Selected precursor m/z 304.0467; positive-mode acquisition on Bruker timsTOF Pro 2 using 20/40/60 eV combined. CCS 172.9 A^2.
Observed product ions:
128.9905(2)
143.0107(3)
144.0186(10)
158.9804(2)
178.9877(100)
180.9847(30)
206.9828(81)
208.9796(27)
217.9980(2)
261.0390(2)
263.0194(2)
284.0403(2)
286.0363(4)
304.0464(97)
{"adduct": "[M+H]+", "neutral_losses": "H2O (water) to 286.0363", "formula": "C12H9ClF3N3O", "smiles": "Cn1cc(NC(=O)c2cc(Cl)cc(C(F)(F)F)c2)cn1"}
